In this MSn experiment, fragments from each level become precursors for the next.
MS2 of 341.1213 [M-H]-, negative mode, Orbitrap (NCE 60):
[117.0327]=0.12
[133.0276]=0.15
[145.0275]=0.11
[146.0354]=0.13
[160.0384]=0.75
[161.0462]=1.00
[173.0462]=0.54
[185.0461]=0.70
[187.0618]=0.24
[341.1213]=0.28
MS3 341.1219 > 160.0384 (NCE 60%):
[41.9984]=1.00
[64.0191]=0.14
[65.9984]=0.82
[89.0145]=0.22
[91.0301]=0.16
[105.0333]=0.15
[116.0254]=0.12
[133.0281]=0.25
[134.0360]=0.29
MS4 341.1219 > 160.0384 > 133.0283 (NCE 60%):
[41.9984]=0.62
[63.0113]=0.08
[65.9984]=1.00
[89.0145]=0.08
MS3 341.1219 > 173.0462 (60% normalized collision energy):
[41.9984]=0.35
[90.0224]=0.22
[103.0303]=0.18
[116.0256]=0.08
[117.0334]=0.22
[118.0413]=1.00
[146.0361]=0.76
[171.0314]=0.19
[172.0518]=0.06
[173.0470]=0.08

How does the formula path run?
C18H15F2N4O- -(C11H11F2)-> C7H4N4O- -(CHN)-> C6H3N3O-
C18H15F2N4O- -(C10H10F2)-> C8H5N4O-
formula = C18H16F2N4O
smiles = O=c1[nH]cnc2c(N3CCC(c4ccc(F)c(F)c4)CC3)nccc12
